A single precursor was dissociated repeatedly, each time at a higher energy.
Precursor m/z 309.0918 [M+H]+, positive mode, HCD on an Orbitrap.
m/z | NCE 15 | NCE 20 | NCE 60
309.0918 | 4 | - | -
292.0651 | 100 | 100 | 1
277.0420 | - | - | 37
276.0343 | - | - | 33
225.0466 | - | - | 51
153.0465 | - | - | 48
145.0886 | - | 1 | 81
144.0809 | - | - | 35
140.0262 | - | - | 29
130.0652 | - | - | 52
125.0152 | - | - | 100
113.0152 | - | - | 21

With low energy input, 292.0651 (C16H16Cl2N+) is the prominent product ion; with high energy input, 125.0152 (C7H6Cl+) is.
- Annotate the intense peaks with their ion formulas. 292.0651 C16H16Cl2N+; 277.0420 C15H13Cl2N+; 276.0343 C15H12Cl2N+; 145.0886 C10H11N+; 144.0809 C10H10N+; 140.0262 C7H7ClN+; 125.0152 C7H6Cl+; 113.0152 C6H6Cl+
- Deduce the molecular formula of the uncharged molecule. C16H18Cl2N2
- Candidate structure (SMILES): CC(N)(c1ccc(Cl)cc1)C(C)(N)c1ccc(Cl)cc1
